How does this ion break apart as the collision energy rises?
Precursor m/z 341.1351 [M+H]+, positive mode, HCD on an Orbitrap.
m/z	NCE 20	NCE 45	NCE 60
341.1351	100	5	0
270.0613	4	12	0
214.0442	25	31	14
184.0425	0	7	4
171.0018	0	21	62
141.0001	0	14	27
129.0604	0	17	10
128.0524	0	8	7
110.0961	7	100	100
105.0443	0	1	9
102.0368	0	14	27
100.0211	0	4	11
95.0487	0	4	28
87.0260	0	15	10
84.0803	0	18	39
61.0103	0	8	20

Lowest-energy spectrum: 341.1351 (C16H25N2O2S2+) on top. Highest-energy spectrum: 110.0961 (C7H12N+) on top.
1. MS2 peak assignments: 270.0613 C12H16NO2S2+; 141.0001 C6H5O2S+; 129.0604 C6H11NS+; 110.0961 C7H12N+; 102.0368 C4H8NS+; 100.0211 C4H6NS+; 87.0260 C4H7S+; 84.0803 C5H10N+
2. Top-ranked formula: C16H24N2O2S2
3. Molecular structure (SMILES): O=S(=O)(c1ccccc1)N1CCCSCC1CN1CCCC1
